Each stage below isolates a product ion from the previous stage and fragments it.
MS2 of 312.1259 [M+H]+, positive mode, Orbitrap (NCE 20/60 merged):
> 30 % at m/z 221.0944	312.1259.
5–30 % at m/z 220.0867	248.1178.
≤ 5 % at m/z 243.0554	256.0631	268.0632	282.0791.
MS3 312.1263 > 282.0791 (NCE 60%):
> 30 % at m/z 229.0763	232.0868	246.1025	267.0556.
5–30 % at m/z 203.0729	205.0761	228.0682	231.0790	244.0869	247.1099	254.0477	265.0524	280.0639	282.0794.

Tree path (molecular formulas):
C18H19ClN3+ -(C2H6)-> C16H13ClN3+
Suggest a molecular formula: C18H18ClN3. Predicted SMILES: CCC1CCc2nc(N)c(C#N)c(-c3ccccc3Cl)c2C1.
